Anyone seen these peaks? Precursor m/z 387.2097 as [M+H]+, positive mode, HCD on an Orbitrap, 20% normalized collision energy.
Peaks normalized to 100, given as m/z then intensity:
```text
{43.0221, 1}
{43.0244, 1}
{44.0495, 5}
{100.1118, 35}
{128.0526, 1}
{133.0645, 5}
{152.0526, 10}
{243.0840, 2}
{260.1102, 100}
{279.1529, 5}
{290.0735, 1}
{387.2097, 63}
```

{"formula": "C22H30N2O2S", "smiles": "CCC(C)CNCC(=O)N1CCc2sccc2C1COc1cccc(C)c1", "name": "RU-SKI 43"}
